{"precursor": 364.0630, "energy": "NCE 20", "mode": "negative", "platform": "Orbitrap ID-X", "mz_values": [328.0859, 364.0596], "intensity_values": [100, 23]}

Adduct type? [M+Cl]-. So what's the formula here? C14H19NO6S. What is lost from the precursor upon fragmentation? ClH (hydrogen chloride) to 328.0859. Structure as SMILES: COc1cc(C(=O)NC2CCS(=O)(=O)C2)cc(OC)c1OC.
